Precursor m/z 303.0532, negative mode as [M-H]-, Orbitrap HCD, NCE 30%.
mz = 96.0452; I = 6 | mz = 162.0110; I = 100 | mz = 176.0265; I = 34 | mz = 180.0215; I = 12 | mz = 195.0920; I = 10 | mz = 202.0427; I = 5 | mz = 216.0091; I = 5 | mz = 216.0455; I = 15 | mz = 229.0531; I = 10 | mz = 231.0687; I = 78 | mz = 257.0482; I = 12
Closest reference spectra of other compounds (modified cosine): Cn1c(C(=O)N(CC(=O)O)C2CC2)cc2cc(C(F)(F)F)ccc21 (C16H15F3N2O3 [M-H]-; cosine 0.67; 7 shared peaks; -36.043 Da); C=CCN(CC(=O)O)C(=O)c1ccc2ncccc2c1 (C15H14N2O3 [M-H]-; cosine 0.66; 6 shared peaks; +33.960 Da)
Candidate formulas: C11H11F3N4OS (-0.3 ppm), C9H13F4N2O3P (+1.6 ppm), C14H13N2O4P (-2.7 ppm), C10H18F2O4S2 (-3.2 ppm), C15H13ClN2O3 (-3.3 ppm); 34 CHNOPSFCl formulas within 5 ppm
Top-ranked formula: C15H13ClN2O3
Functional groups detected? carboxylic acid, amide, benzene ring, pyridine, aryl chloride
What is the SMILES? O=C(O)CN(C(=O)c1ccnc2cc(Cl)ccc12)C1CC1
